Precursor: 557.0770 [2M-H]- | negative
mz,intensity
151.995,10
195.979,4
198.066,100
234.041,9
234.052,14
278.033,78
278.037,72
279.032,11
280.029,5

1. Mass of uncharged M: 279.0411
2. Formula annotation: C12H10ClN3O3
3. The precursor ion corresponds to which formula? C24H19Cl2N6O6-
4. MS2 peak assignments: 278.033 C12H9ClN3O3-, 198.066 C11H8N3O-
5. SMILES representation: c1(C(=O)Nc2cc(Cl)cc(C(=O)O)c2)ccnn1C
6. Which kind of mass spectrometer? Bruker timsTOF Pro 2
7. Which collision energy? 20/40/60 eV combined
8. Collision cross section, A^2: 233.4
